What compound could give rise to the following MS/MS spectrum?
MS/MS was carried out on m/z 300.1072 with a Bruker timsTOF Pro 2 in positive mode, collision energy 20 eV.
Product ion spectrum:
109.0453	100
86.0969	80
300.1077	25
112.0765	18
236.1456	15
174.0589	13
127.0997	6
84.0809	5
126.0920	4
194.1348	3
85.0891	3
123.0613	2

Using [M+H]+, the arithmetic 300.1072 - 1.0073 gives 299.0999 Da for M.
33 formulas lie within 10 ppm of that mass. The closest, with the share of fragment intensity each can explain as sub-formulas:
C12H12F3N5O +1.8 ppm, 93%
C9H13F4N5O2 -2.1 ppm, 93%
C14H18FNO3S +2.6 ppm, 100%
C8H19FN5O2PS +6.1 ppm, 94%
C9H16F3N5OS -9.5 ppm, 94%
Since C14H18FNO3S explains more fragment intensity than any rival, it was chosen (+2.6 ppm, RDBE 6).
Product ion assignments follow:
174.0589 C7H12NO2S+, loss of C7H7FO
127.0997 C7H13NO+, loss of C7H6FO2S
126.0920 C7H12NO+, loss of C7H7FO2S
112.0765 C6H10NO+, loss of C8H9FO2S
109.0453 C7H6F+, loss of C7H13NO3S; fluorobenzyl
86.0969 C5H12N+, loss of C9H7FO3S
84.0809 C5H10N+, loss of C9H9FO3S
Identified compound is N-cyclopropyl-N-ethyl-2-[(3-fluorophenyl)methanesulfonyl]acetamide; C14H18FNO3S; C1(N(CC)C(=O)CS(=O)(=O)Cc2cccc(F)c2)CC1
